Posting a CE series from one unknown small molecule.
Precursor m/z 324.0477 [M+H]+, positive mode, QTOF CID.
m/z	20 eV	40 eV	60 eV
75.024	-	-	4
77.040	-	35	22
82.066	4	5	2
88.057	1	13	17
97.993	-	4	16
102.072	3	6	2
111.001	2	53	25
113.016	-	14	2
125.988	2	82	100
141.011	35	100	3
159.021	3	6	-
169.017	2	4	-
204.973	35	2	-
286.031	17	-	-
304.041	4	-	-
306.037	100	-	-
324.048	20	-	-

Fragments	306.037 C12H14ClFNO3S+, 88.057 C4H7FN+
Formula	C12H15ClFNO4S
Smiles	COc1ccc(Cl)c(S(=O)(=O)N2CC(F)CC2CO)c1
